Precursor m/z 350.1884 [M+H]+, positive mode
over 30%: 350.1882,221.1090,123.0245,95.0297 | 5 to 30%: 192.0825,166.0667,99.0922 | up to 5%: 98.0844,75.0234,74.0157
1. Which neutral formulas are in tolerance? C18H24FN3O3 (+2.7 ppm), C12H26F3N3O5 (-3.8 ppm), C12H25FN7O2P (+5.7 ppm), C13H22F3N7O (-7.6 ppm); 39 CHNOPSFCl formulas within 10 ppm
2. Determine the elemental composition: C18H24FN3O3
3. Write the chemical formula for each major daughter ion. 221.1090 C12H14FN2O+, 192.0825 C11H11FNO+, 166.0667 C9H9FNO+, 123.0245 C7H4FO+, 99.0922 C5H11N2+, 98.0844 C5H10N2+, 95.0297 C6H4F+
4. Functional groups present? amide, tertiary amine, benzene ring, piperazine, aryl fluoride
5. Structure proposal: O=C(CN1CCN(C(=O)c2cccc(F)c2)CC1)NCC1CCCO1
6. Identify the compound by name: 2-[4-(3-fluorobenzoyl)piperazin-1-yl]-N-[(oxolan-2-yl)methyl]acetamide
7. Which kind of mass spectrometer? Bruker timsTOF Pro 2
8. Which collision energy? 20/40/60 eV combined
9. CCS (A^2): 194.4
